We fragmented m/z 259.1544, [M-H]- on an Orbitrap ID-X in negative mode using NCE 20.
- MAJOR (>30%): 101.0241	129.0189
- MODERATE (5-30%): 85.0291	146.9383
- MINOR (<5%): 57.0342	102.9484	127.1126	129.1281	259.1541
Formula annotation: C13H24O5. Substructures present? carboxylic acid; ester; alcohol; long alkyl chain. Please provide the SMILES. CCCCCCCCOC(=O)C(O)CCC(=O)O.
